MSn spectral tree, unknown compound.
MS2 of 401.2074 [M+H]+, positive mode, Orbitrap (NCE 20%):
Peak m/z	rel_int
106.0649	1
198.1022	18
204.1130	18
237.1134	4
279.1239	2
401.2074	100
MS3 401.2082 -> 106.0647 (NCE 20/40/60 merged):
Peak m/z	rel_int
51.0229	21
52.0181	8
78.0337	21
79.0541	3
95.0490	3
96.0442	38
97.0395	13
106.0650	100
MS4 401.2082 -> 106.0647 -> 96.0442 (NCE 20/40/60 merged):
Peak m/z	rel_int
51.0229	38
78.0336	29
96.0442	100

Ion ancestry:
C23H25N6O+ -(C16H17N5O)-> C7H8N+
Formula	C23H24N6O
Smiles	Cc1ccc(-c2nc3cnccn3c2NCCC(=O)NC(C)c2ccccn2)cc1
